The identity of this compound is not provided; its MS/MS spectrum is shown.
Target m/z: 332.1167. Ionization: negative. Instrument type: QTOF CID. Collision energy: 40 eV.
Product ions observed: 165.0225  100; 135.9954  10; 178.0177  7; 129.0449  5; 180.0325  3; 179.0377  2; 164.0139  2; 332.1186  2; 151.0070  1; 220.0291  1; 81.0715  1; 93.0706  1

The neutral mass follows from [M-H]- as 332.1167 + 1.0073 = 333.1240 Da.
Formula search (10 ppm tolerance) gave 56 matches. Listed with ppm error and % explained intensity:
C16H20N3O3P -0.8 ppm, 100%
C15H16FN5O3 +0.8 ppm, 100%
C17H20ClN3O2 -1.3 ppm, 99%
C13H16ClN9 +6.8 ppm, 100%
Fragment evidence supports C17H20ClN3O2 and C13H16ClN9 equally; accepted formula C17H20ClN3O2 at -1.3 ppm with RDBE 9.
Observed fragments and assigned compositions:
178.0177 C8H5ClN3-, loss of C9H14O2
165.0225 C8H6ClN2-, loss of C9H13NO2
135.9954 C7H3ClN-, loss of C10H16N2O2
129.0449 C8H5N2-, loss of C9H14ClNO2
Compound: Cn1c(CNC(=O)C2CC23CCOCC3)nc2cc(Cl)ccc21; Formula: C17H20ClN3O2
